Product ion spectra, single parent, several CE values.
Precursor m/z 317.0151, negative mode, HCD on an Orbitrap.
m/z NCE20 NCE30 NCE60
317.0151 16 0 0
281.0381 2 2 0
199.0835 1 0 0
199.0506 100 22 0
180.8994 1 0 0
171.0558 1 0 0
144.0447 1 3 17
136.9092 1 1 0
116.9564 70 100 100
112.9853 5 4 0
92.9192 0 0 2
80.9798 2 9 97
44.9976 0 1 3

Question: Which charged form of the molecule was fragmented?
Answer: [M-H]-
Question: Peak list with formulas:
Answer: 199.0506 C11H7N2O2-; 80.9798 C4HS-
Question: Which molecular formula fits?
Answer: C15H11ClN2O2S
Question: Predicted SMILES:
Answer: O=C(NCc1ccnc(-c2ccco2)c1)c1ccc(Cl)s1
